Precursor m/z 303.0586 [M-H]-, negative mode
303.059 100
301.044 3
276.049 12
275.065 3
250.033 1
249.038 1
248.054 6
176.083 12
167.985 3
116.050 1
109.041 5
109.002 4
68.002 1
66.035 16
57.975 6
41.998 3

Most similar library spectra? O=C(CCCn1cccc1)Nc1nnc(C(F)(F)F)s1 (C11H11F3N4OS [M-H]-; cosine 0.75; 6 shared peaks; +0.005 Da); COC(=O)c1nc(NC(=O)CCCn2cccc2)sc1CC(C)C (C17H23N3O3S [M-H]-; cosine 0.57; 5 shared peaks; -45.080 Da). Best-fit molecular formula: C18H12N2OS. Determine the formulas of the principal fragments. 276.049 C17H10NOS-, 248.054 C16H10NS-. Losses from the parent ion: CHN (hydrogen cyanide) to 276.049. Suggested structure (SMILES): N#Cc1c(-c2cccs2)c2c([nH]c1=O)-c1ccccc1CC2. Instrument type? Orbitrap ID-X, MSn scans merged into one pseudo-MS2. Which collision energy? merged NCE 20/40/60.
